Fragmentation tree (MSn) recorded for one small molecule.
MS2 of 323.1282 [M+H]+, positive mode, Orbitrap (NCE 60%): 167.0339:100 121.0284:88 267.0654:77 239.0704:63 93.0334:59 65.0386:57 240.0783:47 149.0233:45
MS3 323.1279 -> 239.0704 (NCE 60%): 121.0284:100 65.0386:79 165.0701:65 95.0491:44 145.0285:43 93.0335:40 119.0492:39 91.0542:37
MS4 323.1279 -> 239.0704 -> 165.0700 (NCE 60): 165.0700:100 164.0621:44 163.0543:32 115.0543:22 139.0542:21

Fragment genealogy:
C20H19O4+ -(C5H8O)-> C15H11O3+ -(C2H2O3)-> C13H9+
1. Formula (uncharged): C20H18O4
2. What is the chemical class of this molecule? Flavonoids / Flavones
3. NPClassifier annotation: Shikimates and Phenylpropanoids; Flavonoids; Flavones
4. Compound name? Licoflavone A
5. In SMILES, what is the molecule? CC(C)=CCc1cc2c(=O)cc(-c3ccc(O)cc3)oc2cc1O
